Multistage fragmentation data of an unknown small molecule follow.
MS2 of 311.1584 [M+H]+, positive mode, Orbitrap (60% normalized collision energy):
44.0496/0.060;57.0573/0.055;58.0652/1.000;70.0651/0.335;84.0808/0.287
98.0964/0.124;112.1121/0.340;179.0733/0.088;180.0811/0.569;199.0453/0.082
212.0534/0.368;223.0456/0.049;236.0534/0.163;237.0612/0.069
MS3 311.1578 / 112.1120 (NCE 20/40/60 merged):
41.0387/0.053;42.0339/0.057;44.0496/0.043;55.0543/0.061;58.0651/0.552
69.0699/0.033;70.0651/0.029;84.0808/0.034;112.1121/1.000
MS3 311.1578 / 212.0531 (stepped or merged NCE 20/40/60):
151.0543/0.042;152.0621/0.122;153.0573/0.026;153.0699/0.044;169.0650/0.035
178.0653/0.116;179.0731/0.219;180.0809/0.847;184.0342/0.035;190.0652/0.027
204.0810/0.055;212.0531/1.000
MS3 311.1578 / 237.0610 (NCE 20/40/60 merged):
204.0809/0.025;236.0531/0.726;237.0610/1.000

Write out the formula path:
C19H23N2S+, minus C12H9NS gives C7H14N+
C19H23N2S+, minus C6H13N gives C13H10NS+
C19H23N2S+, minus C4H12N gives C15H11NS+
Formula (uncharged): C19H22N2S
Classification: Benzothiazines / Phenothiazines
Structure, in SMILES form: N1(C)CCCC(CN2c3ccccc3Sc3ccccc32)C1
Substance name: Pecazine
